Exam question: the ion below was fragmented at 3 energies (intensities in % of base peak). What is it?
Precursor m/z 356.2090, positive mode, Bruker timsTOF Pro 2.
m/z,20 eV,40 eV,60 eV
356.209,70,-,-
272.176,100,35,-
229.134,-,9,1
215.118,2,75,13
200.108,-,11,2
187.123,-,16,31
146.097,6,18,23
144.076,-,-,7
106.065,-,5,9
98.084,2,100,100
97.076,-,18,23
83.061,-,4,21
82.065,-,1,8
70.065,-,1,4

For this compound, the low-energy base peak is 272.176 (C16H22N3O+) and the high-energy base peak is 98.084 (C5H10N2+).
Precursor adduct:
[M+H]+
Fragment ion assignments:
272.176 C16H22N3O+, 215.118 C13H15N2O+, 200.108 C13H14NO+, 187.123 C12H15N2+, 146.097 C10H12N+, 98.084 C5H10N2+, 97.076 C5H9N2+, 83.061 C4H7N2+
Molecular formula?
C19H25N5O2
What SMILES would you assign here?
Cc1nnc(CN2CCN(C3CCCN(c4ccccc4)C3=O)CC2)o1
